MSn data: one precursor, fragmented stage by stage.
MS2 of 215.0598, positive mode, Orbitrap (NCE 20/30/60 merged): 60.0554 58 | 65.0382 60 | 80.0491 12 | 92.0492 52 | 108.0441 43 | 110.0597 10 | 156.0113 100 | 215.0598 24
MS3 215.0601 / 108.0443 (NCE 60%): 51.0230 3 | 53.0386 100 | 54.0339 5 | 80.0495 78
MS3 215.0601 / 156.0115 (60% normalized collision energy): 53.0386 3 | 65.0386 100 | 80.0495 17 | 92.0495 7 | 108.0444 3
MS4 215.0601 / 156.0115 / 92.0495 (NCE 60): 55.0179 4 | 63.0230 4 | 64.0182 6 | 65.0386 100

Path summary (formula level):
C7H11N4O2S+, minus CH5N3 gives C6H6NO2S+, minus O2S gives C6H6N+
Adduct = [M+H]+
Formula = C7H10N4O2S
Class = Benzene and substituted derivatives / Benzenesulfonamides
Smiles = NC(N)=NS(=O)(=O)c1ccc(N)cc1
Name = sulfaguanidine
